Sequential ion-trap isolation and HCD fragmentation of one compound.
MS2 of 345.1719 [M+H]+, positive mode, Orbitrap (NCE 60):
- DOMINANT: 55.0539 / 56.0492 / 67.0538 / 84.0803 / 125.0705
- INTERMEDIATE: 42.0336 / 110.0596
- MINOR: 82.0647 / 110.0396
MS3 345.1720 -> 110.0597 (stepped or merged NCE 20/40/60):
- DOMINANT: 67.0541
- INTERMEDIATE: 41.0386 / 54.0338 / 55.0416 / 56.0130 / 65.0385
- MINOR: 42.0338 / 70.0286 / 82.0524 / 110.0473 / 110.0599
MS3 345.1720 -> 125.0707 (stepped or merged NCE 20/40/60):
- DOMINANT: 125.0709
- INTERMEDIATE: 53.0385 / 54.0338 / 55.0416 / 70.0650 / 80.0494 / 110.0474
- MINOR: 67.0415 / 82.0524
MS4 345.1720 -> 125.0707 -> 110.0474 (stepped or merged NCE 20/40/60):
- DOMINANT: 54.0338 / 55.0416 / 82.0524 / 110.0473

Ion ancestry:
C18H22FN4O2+ -(C12H14FN3O)-> C6H8NO+
C18H22FN4O2+ -(C12H13FN2O)-> C6H9N2O+ -(CH3)-> C5H6N2O+
formula: C18H21FN4O2
smiles: N1(C(=O)Nc2ccccc2F)CCC(Oc2ncc(CC)cn2)CC1
